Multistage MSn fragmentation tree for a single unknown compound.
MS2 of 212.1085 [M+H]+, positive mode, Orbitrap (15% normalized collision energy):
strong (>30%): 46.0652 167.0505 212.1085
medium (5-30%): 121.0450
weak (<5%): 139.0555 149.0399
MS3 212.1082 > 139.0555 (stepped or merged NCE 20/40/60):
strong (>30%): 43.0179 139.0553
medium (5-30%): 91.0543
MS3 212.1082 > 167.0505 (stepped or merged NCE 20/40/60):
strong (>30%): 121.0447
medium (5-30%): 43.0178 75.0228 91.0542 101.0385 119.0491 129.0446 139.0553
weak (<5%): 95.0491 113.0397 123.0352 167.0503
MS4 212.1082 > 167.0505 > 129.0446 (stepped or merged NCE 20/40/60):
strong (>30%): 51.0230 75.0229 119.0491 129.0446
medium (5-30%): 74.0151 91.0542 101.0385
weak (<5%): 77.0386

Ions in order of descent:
C11H15FNO2+ -(C3H7NO)-> C8H8FO+
C11H15FNO2+ -(C2H7N)-> C9H8FO2+
State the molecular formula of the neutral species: C11H14FNO2
SMILES: CN(C)C(C)(C(=O)O)c1ccc(F)cc1
